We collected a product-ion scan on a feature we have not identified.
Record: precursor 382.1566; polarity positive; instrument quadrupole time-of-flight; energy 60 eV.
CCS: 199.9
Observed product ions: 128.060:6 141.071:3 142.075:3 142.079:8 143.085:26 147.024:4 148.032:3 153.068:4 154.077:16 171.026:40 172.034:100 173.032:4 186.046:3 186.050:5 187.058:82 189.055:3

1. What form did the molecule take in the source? [M+Na]+
2. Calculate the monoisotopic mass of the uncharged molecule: 359.1667
3. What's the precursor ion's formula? C19H25N3NaO2S+
4. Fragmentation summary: 187.058 C12H11S+, 172.034 C11H8S+, 171.026 C11H7S+
5. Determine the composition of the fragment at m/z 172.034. C11H8S+
6. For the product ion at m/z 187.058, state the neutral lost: C7H14N3NaO2
7. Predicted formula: C19H25N3O2S
8. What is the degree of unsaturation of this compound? 9
9. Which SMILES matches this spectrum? Cc1ccc(C(NC(=O)CN(C)CC(=O)N(C)C)c2cccs2)cc1
